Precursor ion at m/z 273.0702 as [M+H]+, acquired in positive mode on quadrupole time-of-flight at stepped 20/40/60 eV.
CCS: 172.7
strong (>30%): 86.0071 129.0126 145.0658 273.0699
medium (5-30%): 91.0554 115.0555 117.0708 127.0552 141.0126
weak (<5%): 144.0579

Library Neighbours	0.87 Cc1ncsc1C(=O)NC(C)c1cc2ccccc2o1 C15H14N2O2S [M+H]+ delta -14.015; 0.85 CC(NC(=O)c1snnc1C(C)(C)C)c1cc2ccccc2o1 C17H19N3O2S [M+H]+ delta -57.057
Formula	C14H12N2O2S
Fragments	145.0658 C10H9O+, 129.0126 C4H5N2OS+, 115.0555 C9H7+, 91.0554 C7H7+, 86.0071 C3H4NS+
Smiles	Cc1c(CNC(=O)c2cncs2)oc2ccccc12
